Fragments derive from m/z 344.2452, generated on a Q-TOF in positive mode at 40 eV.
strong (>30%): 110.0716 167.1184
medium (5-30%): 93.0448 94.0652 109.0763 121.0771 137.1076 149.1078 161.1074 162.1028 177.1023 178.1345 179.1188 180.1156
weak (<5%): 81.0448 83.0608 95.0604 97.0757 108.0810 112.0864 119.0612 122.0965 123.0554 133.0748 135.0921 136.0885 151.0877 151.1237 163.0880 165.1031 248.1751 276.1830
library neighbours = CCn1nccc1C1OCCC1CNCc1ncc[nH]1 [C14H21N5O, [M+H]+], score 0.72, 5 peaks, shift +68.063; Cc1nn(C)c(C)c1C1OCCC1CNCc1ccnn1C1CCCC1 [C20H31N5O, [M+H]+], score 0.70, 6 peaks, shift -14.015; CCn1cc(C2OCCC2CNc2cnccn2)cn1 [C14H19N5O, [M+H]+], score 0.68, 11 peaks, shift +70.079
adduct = [M+H]+
neutral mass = 343.2372
formula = C19H29N5O
smiles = CCn1cc(C2OCCC2CNc2cnn(C3CCCC3)c2C)cn1
